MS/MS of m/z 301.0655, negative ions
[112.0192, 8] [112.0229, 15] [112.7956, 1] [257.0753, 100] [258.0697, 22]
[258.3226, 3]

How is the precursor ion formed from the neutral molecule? [M-H]-
Neutral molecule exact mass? 302.0725
Molecular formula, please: C15H14N2O3S
Output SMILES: Cc1nc(CC(=O)N2CC(C(=O)O)c3ccccc32)cs1
Instrument: Bruker timsTOF Pro 2
Energy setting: 20 eV
Collision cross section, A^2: 194.3
